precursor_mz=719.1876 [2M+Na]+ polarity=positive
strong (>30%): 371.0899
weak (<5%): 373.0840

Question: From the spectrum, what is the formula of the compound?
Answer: C16H17ClN4O3
Question: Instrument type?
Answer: Bruker timsTOF Pro 2
Question: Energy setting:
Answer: 40 eV
Question: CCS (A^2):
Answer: 268.8
